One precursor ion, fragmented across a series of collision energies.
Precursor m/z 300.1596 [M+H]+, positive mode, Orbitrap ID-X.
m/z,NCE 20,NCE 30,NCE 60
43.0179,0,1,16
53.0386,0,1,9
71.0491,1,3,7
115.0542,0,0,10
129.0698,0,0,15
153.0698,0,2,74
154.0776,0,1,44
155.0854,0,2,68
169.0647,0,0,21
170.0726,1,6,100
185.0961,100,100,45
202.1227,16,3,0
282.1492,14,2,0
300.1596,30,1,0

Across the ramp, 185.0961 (C13H13O+) is the base peak at the low end and 170.0726 (C12H10O+) at the high end.
What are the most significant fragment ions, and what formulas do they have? 282.1492 C18H20NO2+, 202.1227 C13H16NO+, 185.0961 C13H13O+, 170.0726 C12H10O+, 169.0647 C12H9O+, 155.0854 C12H11+, 154.0776 C12H10+, 153.0698 C12H9+. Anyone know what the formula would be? C18H21NO3. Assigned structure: COc1ccc2ccccc2c1CCNC(=O)C1CC(O)C1.
